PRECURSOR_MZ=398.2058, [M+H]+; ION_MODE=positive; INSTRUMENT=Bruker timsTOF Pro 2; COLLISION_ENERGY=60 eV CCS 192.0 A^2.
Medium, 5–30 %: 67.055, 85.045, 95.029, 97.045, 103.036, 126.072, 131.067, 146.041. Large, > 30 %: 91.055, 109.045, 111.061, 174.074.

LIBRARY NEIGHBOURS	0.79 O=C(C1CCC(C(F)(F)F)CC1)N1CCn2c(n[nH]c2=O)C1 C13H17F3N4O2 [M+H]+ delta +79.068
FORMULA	C20H26F3N3O2
RDBE	8
SMILES	O=C(NCC(c1ccccc1F)N1CCOCC1)N1CCC2(CC1)CC2(F)F
